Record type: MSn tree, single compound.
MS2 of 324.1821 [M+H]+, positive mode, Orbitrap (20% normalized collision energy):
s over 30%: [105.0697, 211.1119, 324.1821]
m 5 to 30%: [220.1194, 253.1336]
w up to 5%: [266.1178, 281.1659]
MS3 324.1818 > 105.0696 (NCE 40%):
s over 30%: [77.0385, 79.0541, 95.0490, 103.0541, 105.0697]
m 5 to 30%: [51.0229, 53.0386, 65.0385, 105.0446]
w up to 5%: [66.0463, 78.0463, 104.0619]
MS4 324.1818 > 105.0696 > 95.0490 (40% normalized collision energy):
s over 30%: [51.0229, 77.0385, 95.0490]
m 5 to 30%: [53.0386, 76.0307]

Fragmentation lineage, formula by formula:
C18H22N5O+ -(C10H13N5O)-> C8H9+
Q: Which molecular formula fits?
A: C18H21N5O
Q: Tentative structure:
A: CCn1nnnc1NCc1cccc(OCc2ccc(C)cc2)c1
